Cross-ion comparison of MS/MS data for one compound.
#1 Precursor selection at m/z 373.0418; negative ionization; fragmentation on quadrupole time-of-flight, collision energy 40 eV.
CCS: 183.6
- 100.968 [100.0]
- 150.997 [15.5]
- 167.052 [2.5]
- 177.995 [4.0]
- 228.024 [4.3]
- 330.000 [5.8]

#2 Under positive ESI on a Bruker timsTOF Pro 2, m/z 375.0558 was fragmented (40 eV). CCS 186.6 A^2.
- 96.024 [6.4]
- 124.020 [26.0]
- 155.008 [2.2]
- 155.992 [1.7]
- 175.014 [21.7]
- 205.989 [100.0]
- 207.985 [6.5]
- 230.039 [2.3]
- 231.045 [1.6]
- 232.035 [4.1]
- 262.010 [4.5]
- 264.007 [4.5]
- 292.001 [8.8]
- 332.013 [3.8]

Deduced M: 374.0491 from 373.0418 as [M-H]-, 374.0485 from 375.0558 as [M+H]+.
1. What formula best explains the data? C14H13F3N4OS2
2. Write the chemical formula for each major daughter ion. from the [M-H]- precursor, 330.000 C12H7F3N3OS2-; 228.024 C11H6N3OS-; 177.995 C6H3F3NS-; 150.997 C6H3N2OS-; 100.968 CF3S-
3. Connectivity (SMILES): CN1CCc2nc(NC(=O)c3cccnc3SC(F)(F)F)sc2C1
